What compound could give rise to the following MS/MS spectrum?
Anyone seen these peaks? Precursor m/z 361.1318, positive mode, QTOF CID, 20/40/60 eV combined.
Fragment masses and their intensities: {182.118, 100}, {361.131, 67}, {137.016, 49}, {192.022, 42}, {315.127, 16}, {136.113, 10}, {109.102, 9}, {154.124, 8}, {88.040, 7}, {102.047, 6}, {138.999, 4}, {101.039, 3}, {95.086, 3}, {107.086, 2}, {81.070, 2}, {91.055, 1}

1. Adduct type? [M+H]+
2. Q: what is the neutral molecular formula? C19H21ClN2O3
3. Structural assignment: O=C(O)C1CC2CCCCC2N1Cc1ncc(-c2cccc(Cl)c2)o1
